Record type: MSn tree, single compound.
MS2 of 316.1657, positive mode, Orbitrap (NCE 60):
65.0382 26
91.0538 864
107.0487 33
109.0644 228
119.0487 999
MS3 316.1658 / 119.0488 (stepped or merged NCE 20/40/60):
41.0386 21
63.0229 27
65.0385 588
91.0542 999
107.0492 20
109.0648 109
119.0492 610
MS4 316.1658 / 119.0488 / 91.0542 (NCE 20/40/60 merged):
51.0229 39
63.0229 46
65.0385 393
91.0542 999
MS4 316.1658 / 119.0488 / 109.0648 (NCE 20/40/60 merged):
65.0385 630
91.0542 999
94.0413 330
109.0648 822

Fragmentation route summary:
C17H22N3O3+, minus C9H15N3O2 gives C8H7O+, minus CO gives C7H7+
1. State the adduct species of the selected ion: [M+H]+
2. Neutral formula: C17H21N3O3
3. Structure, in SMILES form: Cc1ccccc1C(=O)N1CCC2(CC1)C(=O)N(C)C(=O)N2C
4. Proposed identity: 1,3-dimethyl-8-(2-methylbenzoyl)-1,3,8-triazaspiro[4.5]decane-2,4-dione
